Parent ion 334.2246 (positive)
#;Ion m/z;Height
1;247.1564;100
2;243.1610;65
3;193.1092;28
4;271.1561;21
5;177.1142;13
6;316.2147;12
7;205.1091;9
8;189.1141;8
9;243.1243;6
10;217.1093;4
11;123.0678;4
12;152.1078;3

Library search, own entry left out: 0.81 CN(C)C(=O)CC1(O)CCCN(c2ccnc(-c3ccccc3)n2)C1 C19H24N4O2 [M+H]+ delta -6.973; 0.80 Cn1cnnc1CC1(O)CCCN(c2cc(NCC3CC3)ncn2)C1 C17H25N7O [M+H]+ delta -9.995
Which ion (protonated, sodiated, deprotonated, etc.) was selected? [M+H]+
What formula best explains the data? C17H27N5O2
Major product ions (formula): 316.2147 C17H26N5O+; 271.1561 C15H19N4O+; 247.1564 C13H19N4O+; 243.1610 C14H19N4+; 205.1091 C10H13N4O+; 193.1092 C9H13N4O+; 189.1141 C10H13N4+; 177.1142 C9H13N4+
Determine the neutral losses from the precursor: H2O (water) to 316.2147
What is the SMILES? CN(C)C(=O)CC1(O)CCCN(c2cc(NCC3CC3)ncn2)C1
Instrument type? Bruker timsTOF Pro 2
CE: 40 eV
CCS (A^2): 183.9
